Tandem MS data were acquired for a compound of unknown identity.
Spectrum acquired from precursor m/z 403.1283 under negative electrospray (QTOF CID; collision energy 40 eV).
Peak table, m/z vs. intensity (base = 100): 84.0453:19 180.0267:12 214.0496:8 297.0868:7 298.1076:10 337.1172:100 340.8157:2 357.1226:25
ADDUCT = [M+HCOO]-
NEUTRAL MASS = 358.1304
FRAGMENTS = 357.1226 C17H17F4N2O2-; 337.1172 C17H16F3N2O2-; 180.0267 C9H4F2NO-; 84.0453 C4H6NO-
FORMULA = C17H18F4N2O2
SMILES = O=C(NC1CCN(C(=O)c2ccc(F)c(C(F)(F)F)c2)CC1)C1CC1
NAME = N-{1-[4-fluoro-3-(trifluoromethyl)benzoyl]piperidin-4-yl}cyclopropanecarboxamide
